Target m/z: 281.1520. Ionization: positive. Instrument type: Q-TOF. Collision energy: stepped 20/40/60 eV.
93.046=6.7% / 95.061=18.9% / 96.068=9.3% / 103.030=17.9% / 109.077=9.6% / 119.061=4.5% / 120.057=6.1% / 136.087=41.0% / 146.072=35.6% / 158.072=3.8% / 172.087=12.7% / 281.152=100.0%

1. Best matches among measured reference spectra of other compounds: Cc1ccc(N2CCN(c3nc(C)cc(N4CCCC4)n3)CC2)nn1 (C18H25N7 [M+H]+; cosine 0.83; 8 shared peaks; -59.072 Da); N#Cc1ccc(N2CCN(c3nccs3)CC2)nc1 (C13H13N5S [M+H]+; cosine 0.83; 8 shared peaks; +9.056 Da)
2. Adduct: [M+H]+
3. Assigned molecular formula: C15H16N6
4. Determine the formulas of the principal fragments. 146.072 C8H8N3+, 136.087 C7H10N3+, 95.061 C5H7N2+
5. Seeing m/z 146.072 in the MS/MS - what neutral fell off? C7H9N3
6. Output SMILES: Cc1nccnc1N1CCN(c2cccc(C#N)n2)CC1
